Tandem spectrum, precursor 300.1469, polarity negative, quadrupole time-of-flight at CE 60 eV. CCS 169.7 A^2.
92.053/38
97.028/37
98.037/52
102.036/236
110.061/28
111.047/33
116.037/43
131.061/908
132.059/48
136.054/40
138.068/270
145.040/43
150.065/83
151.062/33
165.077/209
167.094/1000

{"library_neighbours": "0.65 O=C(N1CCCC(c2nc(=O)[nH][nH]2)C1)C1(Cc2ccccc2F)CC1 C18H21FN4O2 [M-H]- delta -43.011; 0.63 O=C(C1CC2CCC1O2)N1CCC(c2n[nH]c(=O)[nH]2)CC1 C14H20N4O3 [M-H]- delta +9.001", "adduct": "[M-H]-", "formula": "C15H19N5O2", "groups": "amide; aniline nitrogen; benzene ring; piperidine", "smiles": "CNc1ccccc1C(=O)N1CCCC(c2nc(=O)[nH][nH]2)C1"}
